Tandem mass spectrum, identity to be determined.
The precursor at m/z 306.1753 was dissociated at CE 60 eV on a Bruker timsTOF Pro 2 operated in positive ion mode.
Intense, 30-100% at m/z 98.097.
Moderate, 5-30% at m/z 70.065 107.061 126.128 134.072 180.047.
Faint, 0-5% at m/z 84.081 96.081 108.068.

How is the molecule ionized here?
[M+H]+
Chemical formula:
C15H23N5S
Best-matching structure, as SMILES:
Cc1cc2nnc(SCCCN3CCCCC3)n2c(C)n1
